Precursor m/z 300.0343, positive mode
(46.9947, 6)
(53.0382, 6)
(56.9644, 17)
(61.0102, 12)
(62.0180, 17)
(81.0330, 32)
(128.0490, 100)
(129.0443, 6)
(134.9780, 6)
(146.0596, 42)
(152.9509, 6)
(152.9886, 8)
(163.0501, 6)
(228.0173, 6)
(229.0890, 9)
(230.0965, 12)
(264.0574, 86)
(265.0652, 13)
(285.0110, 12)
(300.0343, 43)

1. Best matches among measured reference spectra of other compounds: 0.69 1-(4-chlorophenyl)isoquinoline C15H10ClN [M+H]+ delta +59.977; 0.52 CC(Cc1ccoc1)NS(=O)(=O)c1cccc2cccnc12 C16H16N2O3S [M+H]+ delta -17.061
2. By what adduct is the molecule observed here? [M+H-H2O]+
3. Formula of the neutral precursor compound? C17H13Cl2NO
4. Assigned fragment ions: 265.0652 C17H12ClN+, 264.0574 C17H11ClN+, 230.0965 C17H12N+, 229.0890 C17H11N+, 128.0490 C9H6N+
5. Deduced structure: OC(Cc1ccc2ccccc2n1)c1ccc(Cl)c(Cl)c1
6. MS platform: Orbitrap ID-X
7. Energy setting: 60% (normalized)
